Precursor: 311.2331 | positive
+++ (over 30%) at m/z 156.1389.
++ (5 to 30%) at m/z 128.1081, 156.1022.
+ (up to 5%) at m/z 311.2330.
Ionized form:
[M+H]+
Neutral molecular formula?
C17H30N2O3
Proposed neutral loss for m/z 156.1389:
C8H13NO2
Translate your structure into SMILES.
CC(NC(=O)C(C)(C)C)C(=O)N1CCOCC(C2CCC2)C1
Instrument:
Bruker timsTOF Pro 2
Which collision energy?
20 eV
Collision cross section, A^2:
178.4
